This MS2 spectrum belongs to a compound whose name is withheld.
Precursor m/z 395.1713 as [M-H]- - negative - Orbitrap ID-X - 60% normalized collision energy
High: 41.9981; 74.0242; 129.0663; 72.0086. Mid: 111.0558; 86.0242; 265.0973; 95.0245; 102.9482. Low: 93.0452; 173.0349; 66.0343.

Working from [M-H]-: M = 395.1713 + 1.0073 = 396.1786 Da.
Taking C21H24N4O4 from the 55 candidates at 5 ppm (-3.0 ppm error, RDBE 12).
Major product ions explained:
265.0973 C16H13N2O2-, loss of C5H10N2O2
129.0663 C5H9N2O2-, loss of C16H14N2O2
111.0558 C5H7N2O-, loss of C16H16N2O3
95.0245 C4H3N2O-, loss of C17H20N2O3
93.0452 C5H5N2-, loss of C16H18N2O4
86.0242 C3H4NO2-, loss of C18H19N3O2
74.0242 C2H4NO2-, loss of C19H19N3O2
72.0086 C2H2NO2-, loss of C19H21N3O2
41.9981 CNO-, loss of C20H23N3O3; cyanate
Pretty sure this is Cc1ccc(C(=O)Nc2cccc(CNC(=O)N3CCOC(C(N)=O)C3)c2)cc1 - formula checks out as C21H24N4O4.
